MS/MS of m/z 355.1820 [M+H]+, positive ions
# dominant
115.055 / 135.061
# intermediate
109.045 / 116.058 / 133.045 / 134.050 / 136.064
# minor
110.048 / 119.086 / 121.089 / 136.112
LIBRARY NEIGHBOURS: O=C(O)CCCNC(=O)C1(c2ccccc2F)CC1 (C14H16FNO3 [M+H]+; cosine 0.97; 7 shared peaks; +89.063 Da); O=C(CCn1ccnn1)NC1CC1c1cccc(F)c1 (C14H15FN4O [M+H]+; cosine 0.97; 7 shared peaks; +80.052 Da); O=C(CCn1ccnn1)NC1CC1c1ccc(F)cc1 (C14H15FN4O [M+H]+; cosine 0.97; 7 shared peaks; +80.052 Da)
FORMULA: C21H23FN2O2
FRAGMENTS: 135.061 C9H8F+; 133.045 C9H6F+; 115.055 C9H7+
GROUPS: amide, benzene ring, aryl fluoride
SMILES: Cc1cc(C)c(NC(=O)CNC(=O)C2(c3ccc(F)cc3)CC2)c(C)c1
NAME: 2-{[1-(4-fluorophenyl)cyclopropyl]formamido}-N-(2,4,6-trimethylphenyl)acetamide
INSTRUMENT: Bruker timsTOF Pro 2
COLLISION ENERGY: 60 eV
CCS: 187.5
